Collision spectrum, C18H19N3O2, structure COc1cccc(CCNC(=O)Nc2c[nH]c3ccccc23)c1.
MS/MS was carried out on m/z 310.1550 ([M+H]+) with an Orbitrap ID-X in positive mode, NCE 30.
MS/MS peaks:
# INTENSE
133.0757 [C8H9N2+], 135.0802 [C9H11O+]
# MODERATE
152.1068 [C9H14NO+]
# FAINT
106.0648 [C7H8N+], 132.0679 [C8H8N2+]
